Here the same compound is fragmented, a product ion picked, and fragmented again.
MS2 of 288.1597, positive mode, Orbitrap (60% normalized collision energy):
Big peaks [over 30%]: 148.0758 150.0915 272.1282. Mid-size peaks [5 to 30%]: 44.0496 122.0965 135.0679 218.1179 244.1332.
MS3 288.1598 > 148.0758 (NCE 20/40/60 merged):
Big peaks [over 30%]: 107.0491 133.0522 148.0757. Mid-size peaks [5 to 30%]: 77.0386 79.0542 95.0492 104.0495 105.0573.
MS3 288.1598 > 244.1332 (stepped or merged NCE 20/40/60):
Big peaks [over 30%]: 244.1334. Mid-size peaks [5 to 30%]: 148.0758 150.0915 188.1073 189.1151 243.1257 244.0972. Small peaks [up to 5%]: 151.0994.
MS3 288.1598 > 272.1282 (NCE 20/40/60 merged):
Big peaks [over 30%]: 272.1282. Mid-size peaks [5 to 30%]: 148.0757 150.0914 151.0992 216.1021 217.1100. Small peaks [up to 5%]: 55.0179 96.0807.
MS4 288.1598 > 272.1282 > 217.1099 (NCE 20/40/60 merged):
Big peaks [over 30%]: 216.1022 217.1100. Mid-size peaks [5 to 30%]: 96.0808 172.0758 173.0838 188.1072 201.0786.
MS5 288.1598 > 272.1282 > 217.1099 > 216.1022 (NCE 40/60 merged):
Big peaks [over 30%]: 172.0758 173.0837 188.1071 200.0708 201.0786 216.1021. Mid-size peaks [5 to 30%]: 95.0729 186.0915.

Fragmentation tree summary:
C17H22NO3+ -(C8H12O2)-> C9H10NO+
C17H22NO3+ -(C2H4O)-> C15H18NO2+
C17H22NO3+ -(CH4)-> C16H18NO3+ -(C3H3O)-> C13H15NO2+ -(H)-> C13H14NO2+
1. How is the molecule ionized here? [M+H]+
2. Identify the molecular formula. C17H21NO3
3. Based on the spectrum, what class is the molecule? Organoheterocyclic compounds > Pyrrolidines > Phenylpyrrolidines
4. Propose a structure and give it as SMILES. N1(C)CCC2(c3ccc(OC)c(OC)c3)CCC(=O)C=C12
5. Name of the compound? D7-Mesembrenone
